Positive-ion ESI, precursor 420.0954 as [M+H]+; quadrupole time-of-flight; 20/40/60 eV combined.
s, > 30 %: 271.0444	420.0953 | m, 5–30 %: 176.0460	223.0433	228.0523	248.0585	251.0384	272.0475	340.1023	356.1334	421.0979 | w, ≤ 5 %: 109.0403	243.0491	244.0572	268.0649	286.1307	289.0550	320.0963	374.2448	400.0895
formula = C15H16F3N5O4S
smiles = COc1ccc(-n2ncc(C(=O)NC3CS(=O)(=O)C3(C)C)c2C(F)(F)F)nn1
